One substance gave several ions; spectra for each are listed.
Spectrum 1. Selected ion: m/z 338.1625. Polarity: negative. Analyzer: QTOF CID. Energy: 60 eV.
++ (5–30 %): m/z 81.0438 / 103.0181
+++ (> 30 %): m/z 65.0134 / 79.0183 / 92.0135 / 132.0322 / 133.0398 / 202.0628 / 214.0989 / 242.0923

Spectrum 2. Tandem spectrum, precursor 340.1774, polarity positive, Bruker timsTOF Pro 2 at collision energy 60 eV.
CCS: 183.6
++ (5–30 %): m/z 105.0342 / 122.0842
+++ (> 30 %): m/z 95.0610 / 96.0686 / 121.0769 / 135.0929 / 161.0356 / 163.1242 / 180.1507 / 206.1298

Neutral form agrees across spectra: 339.1698 from 338.1625 as [M-H]-, 339.1701 from 340.1774 as [M+H]+.
Question: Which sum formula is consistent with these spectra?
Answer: C18H21N5O2
Question: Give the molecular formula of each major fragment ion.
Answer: from the [M+H]+ precursor, 180.1507 C10H18N3+, 163.1242 C10H15N2+, 161.0356 C8H5N2O2+, 121.0769 C7H9N2+, 95.0610 C5H7N2+
Question: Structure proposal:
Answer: c1(-c2ccco2)cc(C(=O)N2CCCC(Cc3nccn3C)C2)n[nH]1
Question: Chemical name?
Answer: 1-[5-(furan-2-yl)-1H-pyrazole-3-carbonyl]-3-[(1-methyl-1H-imidazol-2-yl)methyl]piperidine
